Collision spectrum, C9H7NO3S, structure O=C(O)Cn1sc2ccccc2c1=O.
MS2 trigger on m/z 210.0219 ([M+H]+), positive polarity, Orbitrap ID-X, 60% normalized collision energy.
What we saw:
Mass | height | annotation
108.0026 | 25 | 
109.0104 | 12 | 
135.9976 | 100 | 
137.0054 | 13 | 
164.0165 | 11 | C8H6NOS+
